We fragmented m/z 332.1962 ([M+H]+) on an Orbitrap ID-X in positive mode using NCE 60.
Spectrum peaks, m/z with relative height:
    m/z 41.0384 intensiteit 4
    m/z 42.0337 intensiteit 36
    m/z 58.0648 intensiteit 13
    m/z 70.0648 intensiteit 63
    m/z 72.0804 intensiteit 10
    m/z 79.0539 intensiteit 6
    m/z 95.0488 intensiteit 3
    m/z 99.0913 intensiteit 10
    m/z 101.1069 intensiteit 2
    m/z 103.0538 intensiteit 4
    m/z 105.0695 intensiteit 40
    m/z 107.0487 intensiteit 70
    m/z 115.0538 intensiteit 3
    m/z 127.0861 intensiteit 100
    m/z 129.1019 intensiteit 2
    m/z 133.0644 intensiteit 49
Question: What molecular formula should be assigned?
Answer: C18H25N3O3
Question: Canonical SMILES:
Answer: CCOc1ccc(C2CC2NC(=O)N2CC(=O)N(C)C(C)C2)cc1
